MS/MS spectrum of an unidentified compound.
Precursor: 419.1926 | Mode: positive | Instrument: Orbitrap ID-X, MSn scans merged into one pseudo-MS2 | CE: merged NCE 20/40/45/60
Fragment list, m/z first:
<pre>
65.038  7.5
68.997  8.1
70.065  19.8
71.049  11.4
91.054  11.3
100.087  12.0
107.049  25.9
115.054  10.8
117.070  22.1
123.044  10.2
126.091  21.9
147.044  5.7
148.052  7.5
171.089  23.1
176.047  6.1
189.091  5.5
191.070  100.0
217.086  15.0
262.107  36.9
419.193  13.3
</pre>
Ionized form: [M+H]+
So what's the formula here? C20H26N4O6
Structure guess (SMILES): CCc1cc(=O)oc2cc(OC(C)C(=O)NC(CCCN=C(N)N)C(=O)O)ccc12
Compound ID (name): EiM08-08824
